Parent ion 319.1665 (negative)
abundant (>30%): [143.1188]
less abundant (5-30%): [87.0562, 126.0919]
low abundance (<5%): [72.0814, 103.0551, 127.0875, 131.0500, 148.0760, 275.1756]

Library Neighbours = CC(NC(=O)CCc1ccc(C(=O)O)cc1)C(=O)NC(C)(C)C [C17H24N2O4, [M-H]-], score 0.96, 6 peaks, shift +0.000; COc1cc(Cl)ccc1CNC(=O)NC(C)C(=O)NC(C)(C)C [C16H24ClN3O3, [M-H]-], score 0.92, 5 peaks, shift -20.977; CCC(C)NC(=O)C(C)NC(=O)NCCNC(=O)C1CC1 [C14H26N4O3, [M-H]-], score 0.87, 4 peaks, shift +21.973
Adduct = [M-H]-
Formula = C17H24N2O4
Fragments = 143.1188 C7H15N2O-; 131.0500 C9H7O-; 126.0919 C7H12NO-; 87.0562 C3H7N2O-
Groups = carboxylic acid; amide; benzene ring
Smiles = CC(NC(=O)CCc1ccccc1C(=O)O)C(=O)NC(C)(C)C
Instrument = Bruker timsTOF Pro 2
Collision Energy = 40 eV
Ccs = 256.7
